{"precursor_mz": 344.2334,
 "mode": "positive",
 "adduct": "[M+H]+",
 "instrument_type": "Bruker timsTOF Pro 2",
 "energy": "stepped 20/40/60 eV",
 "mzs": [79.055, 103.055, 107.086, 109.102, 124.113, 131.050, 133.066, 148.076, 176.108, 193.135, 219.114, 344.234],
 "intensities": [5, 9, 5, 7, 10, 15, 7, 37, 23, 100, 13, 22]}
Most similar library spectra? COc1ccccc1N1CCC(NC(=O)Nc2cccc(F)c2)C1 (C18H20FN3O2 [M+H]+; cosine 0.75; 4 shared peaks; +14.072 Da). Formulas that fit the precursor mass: C20H29N3O2 (+0.4 ppm), C10H27F2N9O2 (+1.6 ppm), C10H30FN9OS (-4.9 ppm), C19H34ClNO2 (-4.9 ppm), C12H30FN5O5 (+8.8 ppm); 19 CHNOPSFCl formulas within 10 ppm. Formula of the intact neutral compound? C20H29N3O2. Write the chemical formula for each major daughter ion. 193.135 C11H17N2O+, 176.108 C11H14NO+, 148.076 C9H10NO+. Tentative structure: CN(C)C(=O)c1cccc(CCNC(=O)NCC2CC3CCC2C3)c1. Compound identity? 3-(2-{[({bicyclo[2.2.1]heptan-2-yl}methyl)carbamoyl]amino}ethyl)-N,N-dimethylbenzamide.
